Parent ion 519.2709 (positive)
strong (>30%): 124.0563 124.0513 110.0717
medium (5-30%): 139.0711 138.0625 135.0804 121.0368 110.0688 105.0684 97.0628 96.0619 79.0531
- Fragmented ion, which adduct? [2M+H]+
- Computed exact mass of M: 259.1321
- Give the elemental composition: C14H17N3O2
- Can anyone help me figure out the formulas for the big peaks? 135.0804 C9H11O+, 124.0513 C5H6N3O+, 110.0717 C5H8N3+, 105.0684 C8H9+, 79.0531 C6H7+
- Elucidated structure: c1[nH]nc(C)c1NC(=O)COc1cc(C)cc(C)c1
- Known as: 2-(3,5-dimethylphenoxy)-N-(3-methyl-1H-pyrazol-4-yl)acetamide
- MS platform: Bruker timsTOF Pro 2
- Collision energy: 60 eV
- CCS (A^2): 249.7
